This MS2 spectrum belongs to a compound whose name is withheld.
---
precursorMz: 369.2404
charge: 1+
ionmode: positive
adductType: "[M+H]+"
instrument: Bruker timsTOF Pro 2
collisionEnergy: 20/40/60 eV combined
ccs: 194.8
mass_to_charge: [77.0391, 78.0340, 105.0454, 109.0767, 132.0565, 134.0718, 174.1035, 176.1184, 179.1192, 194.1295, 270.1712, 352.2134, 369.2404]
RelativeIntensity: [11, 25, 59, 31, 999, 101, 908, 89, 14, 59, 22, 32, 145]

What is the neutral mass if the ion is [M+H]+? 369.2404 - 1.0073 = 368.2331 Da.
formula_candidates=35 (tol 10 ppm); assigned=C20H28N6O; error=+1.8 ppm; rdbe=10
Interpreting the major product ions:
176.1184 C10H14N3+, loss of C10H15N3O
174.1035 C10H12N3+, loss of C10H17N3O
134.0718 C7H8N3+, loss of C13H21N3O
132.0565 C7H6N3+, loss of C13H23N3O
105.0454 C6H5N2+, loss of C14H24N4O
Give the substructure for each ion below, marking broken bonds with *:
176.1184 *Cc1cnc2c(cnn2C(C)C)c1
174.1035 *Cc1cnc2c(cnn2C(C)C)c1
134.0718 *Cc1cnc2c(cnn2*)c1
132.0565 *Cc1cnc2c(cnn2*)c1
Answer: C20H28N6O, CCn1cc(C2OCCCC2NCc2cnc3c(cnn3C(C)C)c2)cn1
